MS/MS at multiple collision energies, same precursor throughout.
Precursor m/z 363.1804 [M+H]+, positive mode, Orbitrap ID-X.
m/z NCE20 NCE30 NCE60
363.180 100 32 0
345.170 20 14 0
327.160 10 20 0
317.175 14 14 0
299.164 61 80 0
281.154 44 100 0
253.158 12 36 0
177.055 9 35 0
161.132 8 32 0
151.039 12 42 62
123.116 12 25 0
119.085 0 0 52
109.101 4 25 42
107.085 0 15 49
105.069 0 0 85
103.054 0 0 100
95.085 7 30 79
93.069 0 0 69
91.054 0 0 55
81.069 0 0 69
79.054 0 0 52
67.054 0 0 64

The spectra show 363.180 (C20H27O6+) as the strongest signal at low energy, with 103.054 (C8H7+) taking its place at high energy.
{"fragments": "345.170 C20H25O5+; 327.160 C20H23O4+; 317.175 C19H25O4+; 299.164 C19H23O3+; 281.154 C19H21O2+; 253.158 C18H21O+; 177.055 C10H9O3+; 161.132 C12H17+", "formula": "C20H26O6", "name": "Enmein, 13-deoxy-19-hydroxy-, (19R)-", "smiles": "C=C1C(=O)C23C(=O)OC4CCC(C)(C)C5C(O)OCC45C2CCC1C3O"}
